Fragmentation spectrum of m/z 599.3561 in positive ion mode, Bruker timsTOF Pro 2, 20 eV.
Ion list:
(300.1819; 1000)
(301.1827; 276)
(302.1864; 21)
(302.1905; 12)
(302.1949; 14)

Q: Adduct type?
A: [2M+H]+
Q: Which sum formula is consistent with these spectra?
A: C16H21N5O
Q: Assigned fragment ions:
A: 300.1819 C16H22N5O+
